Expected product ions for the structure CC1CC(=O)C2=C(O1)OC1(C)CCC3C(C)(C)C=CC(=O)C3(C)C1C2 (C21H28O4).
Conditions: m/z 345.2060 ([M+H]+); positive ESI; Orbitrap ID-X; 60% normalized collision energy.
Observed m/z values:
119.0856	100	C9H11+
145.1014	99	C11H13+
105.0697	98	C8H9+
69.0333	94	C4H5O+
99.0076	71	C4H3O3+
159.1171	65	C12H15+
133.1013	62	C10H13+
43.0178	60	C2H3O+
107.0854	59	C8H11+
173.1331	57	C13H17+
121.1012	44	C9H13+
123.0441	41	C7H7O2+
157.1014	38	C12H13+
131.0856	37	C10H11+
147.1170	33	C11H15+
93.0698	33	C7H9+
67.0540	32	C5H7+
158.1093	32	C12H14+
172.1252	30	C13H16+
161.1327	30	C12H17+
